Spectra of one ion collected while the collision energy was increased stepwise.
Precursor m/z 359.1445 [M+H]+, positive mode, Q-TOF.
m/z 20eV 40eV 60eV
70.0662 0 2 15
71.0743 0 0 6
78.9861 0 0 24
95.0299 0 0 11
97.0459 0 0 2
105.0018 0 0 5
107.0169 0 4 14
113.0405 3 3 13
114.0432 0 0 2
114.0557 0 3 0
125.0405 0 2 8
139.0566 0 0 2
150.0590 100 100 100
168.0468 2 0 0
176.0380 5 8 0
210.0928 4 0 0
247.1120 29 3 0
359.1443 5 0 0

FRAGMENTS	150.0590 C5H12NO2S+, 113.0405 C6H6FO+, 107.0169 C3H7O2S+, 95.0299 C6H4F+, 78.9861 CH3O2S+, 70.0662 C4H8N+
FORMULA	C16H23FN2O4S
SMILES	c1(OC(CC)CNC(=O)N2CCS(=O)(=O)CC2C)cccc(F)c1
